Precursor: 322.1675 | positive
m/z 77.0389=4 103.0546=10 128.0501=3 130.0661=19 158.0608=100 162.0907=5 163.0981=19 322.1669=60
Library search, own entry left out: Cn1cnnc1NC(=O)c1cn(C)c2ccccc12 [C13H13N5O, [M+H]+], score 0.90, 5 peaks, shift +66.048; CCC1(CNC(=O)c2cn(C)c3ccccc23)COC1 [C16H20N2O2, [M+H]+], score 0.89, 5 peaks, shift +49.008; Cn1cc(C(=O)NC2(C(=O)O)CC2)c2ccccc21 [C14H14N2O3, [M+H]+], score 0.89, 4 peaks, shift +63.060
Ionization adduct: [M+H]+
Determine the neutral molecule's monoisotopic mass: 321.1590
Neutral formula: C18H19N5O
Precursor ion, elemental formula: C18H20N5O+
Key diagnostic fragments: 130.0661 = indolylmethyl (quinolinium); 77.0389 = phenyl
Structure, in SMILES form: CNc1cc2c(nn1)CCN(C(=O)c1cn(C)c3ccccc13)C2
Instrument: Bruker timsTOF Pro 2
Which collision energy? 20/40/60 eV combined
Collision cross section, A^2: 181.5
